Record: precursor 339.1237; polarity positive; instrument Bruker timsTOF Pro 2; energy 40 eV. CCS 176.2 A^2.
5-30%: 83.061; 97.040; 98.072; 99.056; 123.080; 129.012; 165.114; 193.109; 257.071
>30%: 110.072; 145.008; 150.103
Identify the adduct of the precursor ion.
[M+H]+
exact_mass_neutral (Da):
338.1161
Identify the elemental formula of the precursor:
C13H19N6O3S+
What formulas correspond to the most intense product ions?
193.109 C9H13N4O+; 165.114 C8H13N4+; 150.103 C8H12N3+; 145.008 C4H5N2O2S+; 129.012 C4H5N2OS+; 110.072 C5H8N3+; 98.072 C4H8N3+; 83.061 C4H7N2+
Give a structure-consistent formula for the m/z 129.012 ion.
C4H5N2OS+
The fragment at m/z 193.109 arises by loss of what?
C4H6N2O2S
Deduce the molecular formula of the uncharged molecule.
C13H18N6O3S
Rings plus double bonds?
8
Substructure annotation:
lactam, sulfonamide, pyrazole
Q: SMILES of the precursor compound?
Cn1nccc1N1CCCC(NS(=O)(=O)c2ccnn2C)C1=O
